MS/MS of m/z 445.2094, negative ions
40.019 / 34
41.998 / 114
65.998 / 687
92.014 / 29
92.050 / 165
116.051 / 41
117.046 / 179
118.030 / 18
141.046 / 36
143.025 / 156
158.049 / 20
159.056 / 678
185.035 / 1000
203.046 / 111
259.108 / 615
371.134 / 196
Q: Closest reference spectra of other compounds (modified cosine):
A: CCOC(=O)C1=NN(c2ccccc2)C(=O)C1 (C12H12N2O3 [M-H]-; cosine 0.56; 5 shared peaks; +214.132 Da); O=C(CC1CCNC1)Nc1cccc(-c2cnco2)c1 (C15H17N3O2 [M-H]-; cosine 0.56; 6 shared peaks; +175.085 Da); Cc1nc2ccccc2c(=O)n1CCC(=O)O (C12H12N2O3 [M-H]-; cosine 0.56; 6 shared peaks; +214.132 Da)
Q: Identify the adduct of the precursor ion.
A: [M-H]-
Q: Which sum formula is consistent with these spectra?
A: C22H30N4O6
Q: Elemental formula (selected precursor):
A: C22H29N4O6-
Q: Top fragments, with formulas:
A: 371.134 C18H19N4O5-, 259.108 C14H15N2O3-, 185.035 C10H5N2O2-, 159.056 C9H7N2O-, 117.046 C7H5N2-, 92.050 C6H6N-, 65.998 C3NO-, 41.998 CNO-
Q: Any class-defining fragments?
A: 41.998 = cyanate
Q: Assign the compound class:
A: Phenylcarbamic acid esters
Q: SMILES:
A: CC(C)(C)OC(=O)Nc1ccc(-c2cc(C(=O)NCCCCCCC(=O)NO)no2)cc1
Q: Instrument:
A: Orbitrap ID-X, MSn scans merged into one pseudo-MS2
Q: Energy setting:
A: merged NCE 15/20/40/60
